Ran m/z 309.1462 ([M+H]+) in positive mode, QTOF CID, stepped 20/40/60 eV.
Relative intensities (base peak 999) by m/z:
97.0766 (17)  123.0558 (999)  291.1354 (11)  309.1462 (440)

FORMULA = C16H16N6O
SMILES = c1(NC(=O)c2cc(C)n(C)n2)nc2cc(C#N)ccc2n1CC
